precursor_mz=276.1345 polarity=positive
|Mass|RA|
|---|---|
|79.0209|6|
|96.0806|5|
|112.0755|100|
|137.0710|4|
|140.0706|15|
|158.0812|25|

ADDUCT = [M+H]+
NEUTRAL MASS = 275.1270
CANDIDATE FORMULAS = C6H19ClFN7O2 (-0.2 ppm), C14H17N3O3 (+0.8 ppm), C11H21ClF3NO (+3.1 ppm), C10H21F3NO2P (+3.7 ppm), C9H18ClN7O (+4.0 ppm); 9 CHNOPSFCl formulas within 5 ppm
FORMULA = C14H17N3O3
FRAGMENTS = 137.0710 C7H9N2O+, 112.0755 C6H10NO+, 96.0806 C6H10N+
SMILES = CNC(=O)C1(c2nc(-c3cc(C)oc3C)no2)CCC1
INSTRUMENT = Orbitrap ID-X
COLLISION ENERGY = NCE 20%
